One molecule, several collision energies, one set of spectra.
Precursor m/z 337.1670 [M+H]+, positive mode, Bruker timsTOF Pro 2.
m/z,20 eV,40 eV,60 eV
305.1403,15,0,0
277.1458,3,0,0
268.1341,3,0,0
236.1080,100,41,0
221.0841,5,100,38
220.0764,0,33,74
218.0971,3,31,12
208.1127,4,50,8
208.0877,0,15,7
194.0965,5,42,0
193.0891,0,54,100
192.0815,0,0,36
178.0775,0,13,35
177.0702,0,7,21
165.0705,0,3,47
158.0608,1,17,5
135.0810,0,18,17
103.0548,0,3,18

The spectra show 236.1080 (C16H14NO+) as the strongest signal at low energy, with 193.0891 (C14H11N+) taking its place at high energy.
- Determine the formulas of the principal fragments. 305.1403 C18H17N4O+, 236.1080 C16H14NO+, 220.0764 C15H10NO+, 218.0971 C16H12N+, 208.1127 C15H14N+, 194.0965 C14H12N+, 193.0891 C14H11N+, 192.0815 C14H10N+
- Predicted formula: C19H20N4O2
- Structure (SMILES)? COC(C)(C(=O)Nc1cccc(Cn2cncn2)c1)c1ccccc1
